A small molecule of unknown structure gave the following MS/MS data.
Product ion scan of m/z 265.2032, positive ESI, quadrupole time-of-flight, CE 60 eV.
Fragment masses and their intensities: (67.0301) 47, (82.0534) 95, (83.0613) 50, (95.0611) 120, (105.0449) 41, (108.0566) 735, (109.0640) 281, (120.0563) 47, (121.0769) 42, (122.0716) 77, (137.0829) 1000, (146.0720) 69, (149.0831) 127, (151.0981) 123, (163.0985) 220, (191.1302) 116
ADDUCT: [M+H]+
NEUTRAL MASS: 264.1950
FORMULA: C14H24N4O
RDBE: 5
SMILES: Cc1cc(N2CCC(OCC(C)C)CC2)nc(N)n1
